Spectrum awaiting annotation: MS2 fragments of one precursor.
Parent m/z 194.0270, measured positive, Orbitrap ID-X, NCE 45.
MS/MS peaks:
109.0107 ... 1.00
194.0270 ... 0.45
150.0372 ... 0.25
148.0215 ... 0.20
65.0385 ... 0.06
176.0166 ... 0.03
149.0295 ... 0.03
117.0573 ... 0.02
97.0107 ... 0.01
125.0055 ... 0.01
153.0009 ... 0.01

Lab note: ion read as [M+H]+, so M = 194.0270 - 1.0073 = 193.0197 Da.
Filtering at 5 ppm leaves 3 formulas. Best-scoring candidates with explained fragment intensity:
C9H7NO2S -0.1 ppm, 100%
C7HF2N5 -1.4 ppm, 0%
C4H8ClN5S +4.3 ppm, 0%
Result: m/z 150.0372 explained (C8H8NS+, C9H7NO2S); not explained (C7HF2N5).
On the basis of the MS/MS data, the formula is C9H7NO2S (-0.1 ppm; 7 rings and double bonds).
Peak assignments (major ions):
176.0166 C9H6NOS+, loss of water (H2O)
150.0372 C8H8NS+, loss of carbon dioxide (CO2)
148.0215 C8H6NS+, loss of formic acid (or H2O + CO) (CH2O2)
For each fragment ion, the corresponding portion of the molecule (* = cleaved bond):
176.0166 *C(=O)c1ccc2nc(C)sc2c1
150.0372 *c1ccc2nc(C)sc2c1
148.0215 *c1ccc2nc(C)sc2c1
The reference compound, Cc1nc2ccc(C(=O)O)cc2s1, has the formula C9H7NO2S.
